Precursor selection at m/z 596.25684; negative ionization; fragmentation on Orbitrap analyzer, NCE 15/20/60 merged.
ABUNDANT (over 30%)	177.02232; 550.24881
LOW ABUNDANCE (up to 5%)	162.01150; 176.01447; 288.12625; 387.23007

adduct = [M+HCOO]-
candidate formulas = C31H39Cl2N5 (+0.7 ppm), C26H44ClF2N3OS2 (+0.7 ppm), C33H39ClFNO3 (-2.9 ppm); 162 CHNOPSFCl formulas within 5 ppm
formula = C31H39Cl2N5
smiles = CN(CCCCCCNc1ccnc2cc(Cl)ccc12)CCCCCCNc1ccnc2cc(Cl)ccc12
